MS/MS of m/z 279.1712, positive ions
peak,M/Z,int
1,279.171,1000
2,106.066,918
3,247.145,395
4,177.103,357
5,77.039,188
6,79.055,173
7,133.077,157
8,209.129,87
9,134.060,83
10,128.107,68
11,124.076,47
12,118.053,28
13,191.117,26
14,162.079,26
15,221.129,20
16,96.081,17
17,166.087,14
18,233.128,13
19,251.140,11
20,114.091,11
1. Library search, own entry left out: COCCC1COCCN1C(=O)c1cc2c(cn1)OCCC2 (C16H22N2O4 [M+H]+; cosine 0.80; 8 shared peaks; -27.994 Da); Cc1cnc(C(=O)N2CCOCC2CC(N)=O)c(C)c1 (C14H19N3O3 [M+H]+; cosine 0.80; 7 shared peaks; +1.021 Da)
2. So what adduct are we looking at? [M+H]+
3. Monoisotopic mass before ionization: 278.1630
4. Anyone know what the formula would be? C15H22N2O3
5. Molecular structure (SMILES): CCc1ccnc(C(=O)N(CCOC)C2CCOC2)c1
6. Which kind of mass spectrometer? Bruker timsTOF Pro 2
7. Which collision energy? stepped 20/40/60 eV
8. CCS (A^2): 166.1
